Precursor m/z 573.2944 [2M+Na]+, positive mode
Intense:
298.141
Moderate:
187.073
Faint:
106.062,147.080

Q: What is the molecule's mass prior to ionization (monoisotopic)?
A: 275.1521
Q: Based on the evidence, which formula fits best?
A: C16H21NO3
Q: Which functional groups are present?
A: carboxylic acid; amide; benzene ring; piperidine
Q: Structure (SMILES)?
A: Cc1cc(C)c(C(=O)N2CCCCC2C(=O)O)c(C)c1
Q: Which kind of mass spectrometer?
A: Bruker timsTOF Pro 2
Q: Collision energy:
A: 40 eV
Q: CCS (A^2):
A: 238.5
